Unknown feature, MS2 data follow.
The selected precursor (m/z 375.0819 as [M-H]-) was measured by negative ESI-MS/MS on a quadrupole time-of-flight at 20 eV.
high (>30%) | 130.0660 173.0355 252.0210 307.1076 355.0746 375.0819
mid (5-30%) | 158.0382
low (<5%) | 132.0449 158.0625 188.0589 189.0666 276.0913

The [M-H]- assignment implies a neutral mass of 375.0819 + 1.0073 = 376.0892 Da.
formula_candidates=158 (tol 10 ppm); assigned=C18H17FN2O4S; error=-0.3 ppm; rdbe=11
Fragment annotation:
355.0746 C18H15N2O4S-, loss of hydrogen fluoride (FH)
252.0210 C10H8N2O4S-, loss of C8H8F
188.0589 C10H8N2O2-, loss of C8H8FO2S
173.0355 C9H5N2O2-, loss of C9H11FO2S
Fragment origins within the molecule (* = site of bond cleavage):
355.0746 *c1ccccc1C(C)S(=O)(=O)Cc1nc(-c2ccc(OC)cc2)no1
252.0210 *S(=O)(=O)Cc1nc(-c2ccc(OC)cc2)no1
188.0589 *Cc1nc(-c2ccc(OC)cc2)no1
173.0355 *c1nc(-c2ccc(OC)cc2)no1
Identified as 5-{[1-(2-fluorophenyl)ethanesulfonyl]methyl}-3-(4-methoxyphenyl)-1,2,4-oxadiazole (C18H17FN2O4S); SMILES: COc1ccc(-c2noc(CS(=O)(=O)C(C)c3ccccc3F)n2)cc1
